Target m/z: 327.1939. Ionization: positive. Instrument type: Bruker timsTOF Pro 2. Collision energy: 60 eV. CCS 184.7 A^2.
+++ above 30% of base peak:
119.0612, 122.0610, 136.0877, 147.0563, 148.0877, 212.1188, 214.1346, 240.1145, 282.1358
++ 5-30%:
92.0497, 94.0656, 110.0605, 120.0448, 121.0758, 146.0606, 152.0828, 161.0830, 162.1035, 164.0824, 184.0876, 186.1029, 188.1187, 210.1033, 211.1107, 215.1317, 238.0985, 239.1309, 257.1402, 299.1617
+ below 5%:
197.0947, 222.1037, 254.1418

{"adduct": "[M+H]+", "formula": "C17H22N6O", "groups": "phenol; aniline nitrogen; pyrrolidine; pyrimidine", "name": "2-amino-6-[1-(2-cyclobutyl-6-methylpyrimidin-4-yl)pyrrolidin-3-yl]pyrimidin-4-ol", "smiles": "C1(c2nc(C)cc(N3CCC(c4cc(O)nc(N)n4)C3)n2)CCC1"}
